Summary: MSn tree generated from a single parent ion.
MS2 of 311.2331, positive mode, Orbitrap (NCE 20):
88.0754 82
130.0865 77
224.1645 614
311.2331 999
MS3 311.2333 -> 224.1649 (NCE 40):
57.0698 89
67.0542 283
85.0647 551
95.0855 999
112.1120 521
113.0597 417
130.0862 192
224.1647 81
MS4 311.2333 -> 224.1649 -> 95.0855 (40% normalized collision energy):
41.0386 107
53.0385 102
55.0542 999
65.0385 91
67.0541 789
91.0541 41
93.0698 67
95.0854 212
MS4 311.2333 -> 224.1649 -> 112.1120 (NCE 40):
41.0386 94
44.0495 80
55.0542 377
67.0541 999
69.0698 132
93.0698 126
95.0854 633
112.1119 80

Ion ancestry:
C17H31N2O3+ -(C4H9NO)-> C13H22NO2+ -(C6H11NO2)-> C7H11+
C17H31N2O3+ -(C4H9NO)-> C13H22NO2+ -(C6H8O2)-> C7H14N+
Precursor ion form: [M+H]+. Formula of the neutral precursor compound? C17H30N2O3. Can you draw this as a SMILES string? O=C(NCC1(N2CCOCC2)CCCCC1)C1CCCOC1.
